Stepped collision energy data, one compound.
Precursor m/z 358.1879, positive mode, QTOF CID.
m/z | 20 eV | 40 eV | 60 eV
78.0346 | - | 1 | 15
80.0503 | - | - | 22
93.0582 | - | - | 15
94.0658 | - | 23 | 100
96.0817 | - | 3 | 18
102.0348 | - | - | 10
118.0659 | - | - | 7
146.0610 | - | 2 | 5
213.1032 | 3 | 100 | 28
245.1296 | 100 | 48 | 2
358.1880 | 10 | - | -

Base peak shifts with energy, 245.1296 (C14H17N2O2+) first, then 94.0658 (C6H8N+) at the top of the ramp.
{"adduct": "[M+H]+", "fragments": "245.1296 C14H17N2O2+, 213.1032 C13H13N2O+, 96.0817 C6H10N+, 94.0658 C6H8N+, 93.0582 C6H7N+, 80.0503 C5H6N+, 78.0346 C5H4N+", "formula": "C18H23N5O3", "smiles": "CCn1c(C2CC(OC)CN2CCOc2ccc(C#N)cc2)n[nH]c1=O", "name": "4-{2-[(2S,4S)-2-(4-ethyl-5-oxo-4,5-dihydro-1H-1,2,4-triazol-3-yl)-4-methoxypyrrolidin-1-yl]ethoxy}benzonitrile"}
